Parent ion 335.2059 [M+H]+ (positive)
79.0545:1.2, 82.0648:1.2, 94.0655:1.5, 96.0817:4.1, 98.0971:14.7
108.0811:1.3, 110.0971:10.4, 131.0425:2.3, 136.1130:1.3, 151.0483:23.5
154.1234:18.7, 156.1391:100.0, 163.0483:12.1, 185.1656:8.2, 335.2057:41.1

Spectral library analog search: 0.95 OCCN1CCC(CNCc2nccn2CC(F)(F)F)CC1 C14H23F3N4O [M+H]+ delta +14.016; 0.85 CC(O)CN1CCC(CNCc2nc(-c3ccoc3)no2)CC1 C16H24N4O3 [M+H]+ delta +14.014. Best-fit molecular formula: C15H25F3N4O. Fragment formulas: 163.0483 C6H6F3N2+, 156.1391 C9H18NO+, 154.1234 C9H16NO+, 151.0483 C5H6F3N2+, 98.0971 C6H12N+. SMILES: C1CC(CNCc2nccn2CC(F)(F)F)CCN1CC(C)O. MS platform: Bruker timsTOF Pro 2. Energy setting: 20/40/60 eV combined. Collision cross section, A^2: 168.9.
